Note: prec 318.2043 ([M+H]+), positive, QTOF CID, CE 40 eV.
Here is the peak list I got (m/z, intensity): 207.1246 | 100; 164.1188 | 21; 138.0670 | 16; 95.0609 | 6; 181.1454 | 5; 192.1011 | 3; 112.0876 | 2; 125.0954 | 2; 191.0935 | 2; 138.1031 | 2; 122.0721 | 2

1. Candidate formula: C15H23N7O
2. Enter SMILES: CC(C)c1nc2n(n1)CC(NC(=O)NCCn1cccn1)CC2
